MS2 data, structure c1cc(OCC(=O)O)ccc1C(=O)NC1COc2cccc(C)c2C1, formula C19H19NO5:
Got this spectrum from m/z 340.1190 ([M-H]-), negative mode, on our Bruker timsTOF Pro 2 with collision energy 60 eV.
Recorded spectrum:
118.0296 <1.00>
93.0351 <0.80>
121.0656 <0.67>
136.0397 <0.24>
119.0495 <0.06>
90.0352 <0.04>
133.0666 <0.03>
106.0426 <0.02>
160.0404 <0.02>
Collision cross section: 198.7
